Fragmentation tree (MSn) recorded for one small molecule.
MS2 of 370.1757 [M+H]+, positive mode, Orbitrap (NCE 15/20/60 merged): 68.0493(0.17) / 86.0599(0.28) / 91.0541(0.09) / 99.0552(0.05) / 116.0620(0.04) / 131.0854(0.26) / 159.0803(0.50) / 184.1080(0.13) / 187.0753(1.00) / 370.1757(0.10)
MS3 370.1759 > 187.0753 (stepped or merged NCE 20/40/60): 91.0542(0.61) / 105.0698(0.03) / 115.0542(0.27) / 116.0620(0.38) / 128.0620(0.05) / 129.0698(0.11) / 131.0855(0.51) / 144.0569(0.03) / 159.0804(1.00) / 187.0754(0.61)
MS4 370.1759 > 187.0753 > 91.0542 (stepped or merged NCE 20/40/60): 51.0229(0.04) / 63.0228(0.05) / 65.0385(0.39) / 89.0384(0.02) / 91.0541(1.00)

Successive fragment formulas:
C20H24N3O4+ -(C8H13N3O2)-> C12H11O2+
Give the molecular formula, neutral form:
C20H23N3O4
Predicted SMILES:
CCc1nnc(C2CC(O)CN2C(=O)Cc2coc3cc(C)c(C)cc23)o1
